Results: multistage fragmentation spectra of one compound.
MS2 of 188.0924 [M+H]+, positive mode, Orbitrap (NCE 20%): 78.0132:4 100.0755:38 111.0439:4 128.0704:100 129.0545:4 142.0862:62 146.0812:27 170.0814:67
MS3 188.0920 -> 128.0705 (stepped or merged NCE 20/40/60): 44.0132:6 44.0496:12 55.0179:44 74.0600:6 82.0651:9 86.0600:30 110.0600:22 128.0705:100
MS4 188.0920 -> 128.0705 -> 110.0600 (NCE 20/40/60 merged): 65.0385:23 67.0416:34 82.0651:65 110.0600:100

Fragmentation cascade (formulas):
C8H14NO4+ -(C2H4O2)-> C6H10NO2+ -(H2O)-> C6H8NO+
What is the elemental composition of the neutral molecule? C8H13NO4
What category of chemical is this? Medium-chain keto acids and derivatives
Write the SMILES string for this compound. CC(=O)NC(C)C(=O)CCC(=O)O
Compound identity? Alaremycin 2
